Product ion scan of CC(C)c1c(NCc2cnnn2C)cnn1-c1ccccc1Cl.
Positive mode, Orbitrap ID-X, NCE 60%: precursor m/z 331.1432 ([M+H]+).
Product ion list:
strong (>30%): 84.055 [C3H6N3+]
medium (5-30%): 42.034 67.054 68.049 94.065 [C6H8N+] 97.063 [C4H7N3+] 138.010 171.092 [C11H11N2+] 181.076 [C12H9N2+] 183.079 [C11H9N3+] 198.102 [C12H12N3+]
weak (<5%): 83.060 139.006 169.076 [C11H9N2+] 185.094 [C11H11N3+] 206.048 [C10H9ClN3+]
